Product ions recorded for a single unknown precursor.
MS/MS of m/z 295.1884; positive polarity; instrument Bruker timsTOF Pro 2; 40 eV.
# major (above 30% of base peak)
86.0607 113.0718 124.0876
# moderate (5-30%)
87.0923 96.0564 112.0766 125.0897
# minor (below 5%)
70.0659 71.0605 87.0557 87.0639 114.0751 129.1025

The [M+H]+ assignment implies a neutral mass of 295.1884 - 1.0073 = 294.1811 Da.
Accurate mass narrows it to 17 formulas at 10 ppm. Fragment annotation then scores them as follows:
C10H23FN6O3 -1.5 ppm, 96%
C13H22N6O2 +2.4 ppm, 96%
C8H20F2N10 -9.9 ppm, 55%
Equal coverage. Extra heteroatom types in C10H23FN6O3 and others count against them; C13H22N6O2 stands (+2.4 ppm, RDBE 6).
So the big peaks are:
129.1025 C6H13N2O+, loss of C7H10N4O
124.0876 C6H10N3+, loss of C7H13N3O2
113.0718 C5H9N2O+, loss of C8H14N4O
112.0766 C6H10NO+, loss of C7H13N5O
96.0564 C4H6N3+, loss of C9H17N3O2
87.0923 C4H11N2+, loss of C9H12N4O2
87.0557 C3H7N2O+, loss of C10H16N4O
86.0607 C4H8NO+, loss of C9H15N5O
Formula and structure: C13H22N6O2; CCn1nc(C)c(CNC(=O)N2CCNC(=O)CC2C)n1
